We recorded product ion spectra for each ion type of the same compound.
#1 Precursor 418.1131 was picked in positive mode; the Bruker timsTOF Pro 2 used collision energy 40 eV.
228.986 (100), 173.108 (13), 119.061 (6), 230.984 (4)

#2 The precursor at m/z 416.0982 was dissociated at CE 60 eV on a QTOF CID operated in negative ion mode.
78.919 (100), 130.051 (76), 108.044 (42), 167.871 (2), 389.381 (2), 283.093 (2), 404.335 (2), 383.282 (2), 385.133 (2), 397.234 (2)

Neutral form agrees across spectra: 417.1058 from 418.1131 as [M+H]+; 417.1055 from 416.0982 as [M-H]-.
1. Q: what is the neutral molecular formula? C20H24BrN3O2
2. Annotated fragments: from the [M+H]+ precursor, 228.986 C9H10BrO2+, 173.108 C11H13N2+, 119.061 C7H7N2+
3. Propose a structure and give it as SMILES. COc1cc(Br)c(CNC(c2nc3ccccc3[nH]2)C(C)C)cc1OC
4. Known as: [1-(1H-1,3-benzodiazol-2-yl)-2-methylpropyl][(2-bromo-4,5-dimethoxyphenyl)methyl]amine
